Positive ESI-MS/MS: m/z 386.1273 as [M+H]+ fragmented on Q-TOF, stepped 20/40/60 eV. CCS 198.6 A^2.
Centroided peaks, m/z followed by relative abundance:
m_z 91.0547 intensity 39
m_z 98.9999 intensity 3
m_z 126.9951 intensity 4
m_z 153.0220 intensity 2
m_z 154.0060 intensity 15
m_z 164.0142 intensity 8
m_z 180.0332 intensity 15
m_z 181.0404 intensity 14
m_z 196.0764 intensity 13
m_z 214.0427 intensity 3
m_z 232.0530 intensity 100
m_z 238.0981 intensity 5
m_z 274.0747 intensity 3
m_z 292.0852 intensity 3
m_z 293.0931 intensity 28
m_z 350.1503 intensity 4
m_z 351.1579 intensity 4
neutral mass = 385.1193
precursor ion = C20H21ClN3O3+
fragments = 351.1579 C20H21N3O3+; 350.1503 C20H20N3O3+; 238.0981 C14H12N3O+; 232.0530 C13H11ClNO+; 196.0764 C13H10NO+; 180.0332 C8H7ClN3+; 154.0060 C7H5ClNO+; 126.9951 C6H4ClO+
neutral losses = Cl (a chlorine radical) to 351.1579; ClH (hydrogen chloride) to 350.1503
formula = C20H20ClN3O3
rdbe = 12
groups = aniline nitrogen; benzene ring; aryl chloride
smiles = Clc1ccc(Oc2ccccc2)c(NCc2noc(C3CCOCC3)n2)c1
name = 5-chloro-N-{[5-(oxan-4-yl)-1,2,4-oxadiazol-3-yl]methyl}-2-phenoxyaniline
